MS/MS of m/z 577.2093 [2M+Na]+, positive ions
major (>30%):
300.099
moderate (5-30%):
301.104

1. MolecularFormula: C10H19N3O4S
2. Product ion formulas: 300.099 C10H19N3NaO4S+
3. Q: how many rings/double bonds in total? 3
4. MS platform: Bruker timsTOF Pro 2
5. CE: 20/40/60 eV combined
6. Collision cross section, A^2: 215.7
